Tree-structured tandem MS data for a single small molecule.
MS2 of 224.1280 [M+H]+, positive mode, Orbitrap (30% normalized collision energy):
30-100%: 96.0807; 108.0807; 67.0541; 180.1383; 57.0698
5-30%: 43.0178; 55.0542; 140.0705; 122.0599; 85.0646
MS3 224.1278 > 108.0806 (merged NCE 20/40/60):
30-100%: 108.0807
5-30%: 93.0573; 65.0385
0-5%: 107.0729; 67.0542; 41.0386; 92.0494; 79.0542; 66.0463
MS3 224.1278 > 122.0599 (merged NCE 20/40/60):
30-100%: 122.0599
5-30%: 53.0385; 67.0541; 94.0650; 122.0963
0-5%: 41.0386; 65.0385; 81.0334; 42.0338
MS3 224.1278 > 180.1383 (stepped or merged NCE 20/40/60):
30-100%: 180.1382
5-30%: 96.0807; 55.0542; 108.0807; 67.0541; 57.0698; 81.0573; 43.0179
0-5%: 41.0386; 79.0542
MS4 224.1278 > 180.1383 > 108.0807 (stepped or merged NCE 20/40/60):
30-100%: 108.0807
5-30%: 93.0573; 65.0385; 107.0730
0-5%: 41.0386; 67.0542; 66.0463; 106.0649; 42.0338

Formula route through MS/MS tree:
C12H18NO3+ -(C5H8O3)-> C7H10N+
C12H18NO3+ -(C5H10O2)-> C7H8NO+
C12H18NO3+ -(CO2)-> C11H18NO+ -(C4H8O)-> C7H10N+
{"formula": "C12H17NO3", "smiles": "Cc1cc(C(=O)O)c(C)n1C1CCOCC1"}
